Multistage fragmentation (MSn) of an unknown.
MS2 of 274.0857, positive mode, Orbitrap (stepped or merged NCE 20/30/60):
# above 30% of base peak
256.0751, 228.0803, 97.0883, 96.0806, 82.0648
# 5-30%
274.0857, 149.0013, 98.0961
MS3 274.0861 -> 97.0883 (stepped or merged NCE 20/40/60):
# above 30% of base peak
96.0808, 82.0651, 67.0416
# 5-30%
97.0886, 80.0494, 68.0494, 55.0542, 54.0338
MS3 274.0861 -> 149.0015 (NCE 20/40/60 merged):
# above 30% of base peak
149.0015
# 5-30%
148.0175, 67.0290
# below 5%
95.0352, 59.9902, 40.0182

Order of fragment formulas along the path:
C10H16N3O4S+ -(C4H5N2O4S)-> C6H11N+
Q: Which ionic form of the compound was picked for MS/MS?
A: [M+H]+
Q: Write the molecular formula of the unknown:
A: C10H15N3O4S
Q: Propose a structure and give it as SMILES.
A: CCC1(C(=O)O)CCN(S(=O)(=O)c2cnc[nH]2)C1
